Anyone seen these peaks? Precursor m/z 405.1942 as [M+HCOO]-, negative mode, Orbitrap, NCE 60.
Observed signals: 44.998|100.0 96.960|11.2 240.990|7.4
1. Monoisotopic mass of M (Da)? 360.1962
2. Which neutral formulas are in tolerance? C19H25FN4O2 (-0.4 ppm), C11H27ClF2N8O (-1.2 ppm), C13H31Cl2FN6 (-3.1 ppm), C14H25F5N4O (+3.2 ppm); 24 CHNOPSFCl formulas within 5 ppm
3. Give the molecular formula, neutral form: C19H25FN4O2
4. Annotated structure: CC(C)C(=O)NCC1CCCN(Cc2nc(-c3ccc(F)cc3)no2)C1
